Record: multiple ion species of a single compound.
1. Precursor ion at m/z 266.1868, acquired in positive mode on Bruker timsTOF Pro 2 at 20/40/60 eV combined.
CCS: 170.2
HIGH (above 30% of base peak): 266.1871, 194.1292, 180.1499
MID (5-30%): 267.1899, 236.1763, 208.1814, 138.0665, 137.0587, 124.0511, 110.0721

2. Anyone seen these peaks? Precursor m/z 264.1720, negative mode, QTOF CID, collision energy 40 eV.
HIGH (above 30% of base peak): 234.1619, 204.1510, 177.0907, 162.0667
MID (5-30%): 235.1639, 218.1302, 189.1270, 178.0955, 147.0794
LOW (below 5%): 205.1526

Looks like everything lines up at 265.1795 from 266.1868 as [M+H]+, 265.1793 from 264.1720 as [M-H]- neutral.
1. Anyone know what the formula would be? C14H23N3O2
2. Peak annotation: from the [M-H]- precursor, 234.1619 C13H20N3O-; 218.1302 C12H16N3O-; 204.1510 C12H18N3-; 162.0667 C8H8N3O-
3. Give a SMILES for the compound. Cn1nc(CC(C)(C)C)cc1NC(=O)C1(C)COC1
